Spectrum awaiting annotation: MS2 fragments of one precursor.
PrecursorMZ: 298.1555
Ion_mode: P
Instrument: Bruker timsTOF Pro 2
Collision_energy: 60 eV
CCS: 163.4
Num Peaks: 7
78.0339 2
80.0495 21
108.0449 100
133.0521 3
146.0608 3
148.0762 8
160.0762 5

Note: [M+H]+ assumed; M = 298.1555 - 1.0073 = 297.1482 Da.
How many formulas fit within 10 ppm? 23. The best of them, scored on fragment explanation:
C17H19N3O2 +1.7 ppm, 100%
C14H20FN3O3 -2.2 ppm, 100%
C15H24NO3P -3.9 ppm, 100%
C12H20ClN7 +4.6 ppm, 100%
C10H16FN9O +6.9 ppm, 100%
No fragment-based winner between C17H19N3O2 and C12H20ClN7; C17H19N3O2 is assigned (+1.7 ppm, RDBE 10).
Main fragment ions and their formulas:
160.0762 C10H10NO+, loss of C7H10N2O
148.0762 C9H10NO+, loss of C8H10N2O
146.0608 C9H8NO+, loss of C8H12N2O
108.0449 C6H6NO+, loss of C11H14N2O
80.0495 C5H6N+, loss of C12H14N2O2
The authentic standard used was (1R,9S)-11-(4-methyl-1H-pyrrole-3-carbonyl)-7,11-diazatricyclo[7.3.1.0,2,7]trideca-2,4-dien-6-one, C17H19N3O2, SMILES Cc1c[nH]cc1C(=O)N1CC2CC(C1)c1cccc(=O)n1C2.
